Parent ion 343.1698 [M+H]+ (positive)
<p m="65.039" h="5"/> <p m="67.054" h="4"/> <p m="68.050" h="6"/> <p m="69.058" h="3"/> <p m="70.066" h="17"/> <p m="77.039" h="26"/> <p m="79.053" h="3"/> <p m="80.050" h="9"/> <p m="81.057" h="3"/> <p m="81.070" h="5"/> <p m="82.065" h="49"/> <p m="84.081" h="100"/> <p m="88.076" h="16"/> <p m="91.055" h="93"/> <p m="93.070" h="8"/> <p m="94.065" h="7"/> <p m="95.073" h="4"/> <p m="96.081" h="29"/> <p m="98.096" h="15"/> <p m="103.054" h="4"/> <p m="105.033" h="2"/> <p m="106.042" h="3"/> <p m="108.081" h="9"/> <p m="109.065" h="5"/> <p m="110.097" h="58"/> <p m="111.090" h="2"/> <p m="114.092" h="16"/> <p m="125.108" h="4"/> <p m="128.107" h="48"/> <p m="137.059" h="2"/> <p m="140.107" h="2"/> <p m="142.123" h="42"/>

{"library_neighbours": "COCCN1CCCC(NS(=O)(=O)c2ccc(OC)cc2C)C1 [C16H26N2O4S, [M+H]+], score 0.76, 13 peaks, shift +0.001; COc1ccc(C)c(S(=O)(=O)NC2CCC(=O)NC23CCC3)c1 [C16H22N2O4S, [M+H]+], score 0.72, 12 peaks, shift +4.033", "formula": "C16H26N2O4S", "diagnostic_ions": "77.039 = phenyl; 70.066 = pyrrolinium (proline/pyrrolidine immonium)", "smiles": "COCCN1CCCC1CNS(=O)(=O)c1cc(C)ccc1OC", "instrument": "Bruker timsTOF Pro 2", "collision_energy": "60 eV", "ccs": "178.5"}
